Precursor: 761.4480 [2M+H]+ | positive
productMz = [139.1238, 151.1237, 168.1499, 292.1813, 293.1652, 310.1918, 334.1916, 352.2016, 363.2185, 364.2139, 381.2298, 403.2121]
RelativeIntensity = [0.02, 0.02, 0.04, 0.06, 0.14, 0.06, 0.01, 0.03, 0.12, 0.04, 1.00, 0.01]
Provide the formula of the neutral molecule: C22H28N4O2. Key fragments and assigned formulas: 381.2298 C22H29N4O2+, 363.2185 C22H27N4O+, 352.2016 C21H26N3O2+, 310.1918 C19H24N3O+, 293.1652 C19H21N2O+, 292.1813 C19H22N3+, 168.1499 C9H18N3+. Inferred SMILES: Cc1ccc(-c2cncc(C(=O)N3CCCCC3CNC(=O)CCN)c2)cc1. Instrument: Bruker timsTOF Pro 2. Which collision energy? 20/40/60 eV combined. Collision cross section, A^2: 278.9.
